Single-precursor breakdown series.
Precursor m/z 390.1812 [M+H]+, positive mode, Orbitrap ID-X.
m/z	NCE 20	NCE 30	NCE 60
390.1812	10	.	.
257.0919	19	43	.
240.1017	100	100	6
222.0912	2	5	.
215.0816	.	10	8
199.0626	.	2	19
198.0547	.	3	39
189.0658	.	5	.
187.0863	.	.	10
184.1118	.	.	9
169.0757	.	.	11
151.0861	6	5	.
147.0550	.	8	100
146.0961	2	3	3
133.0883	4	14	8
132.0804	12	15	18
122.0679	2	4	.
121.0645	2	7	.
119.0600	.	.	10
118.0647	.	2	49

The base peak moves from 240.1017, C15H14NO2+, at the lowest energy to 147.0550, C8H7N2O+, at the highest.
Write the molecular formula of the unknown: C23H23N3O3
Q: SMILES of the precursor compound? CC(=O)Nc1ccc(NC(=O)c2ccoc2CN2c3ccccc3CC2C)cc1
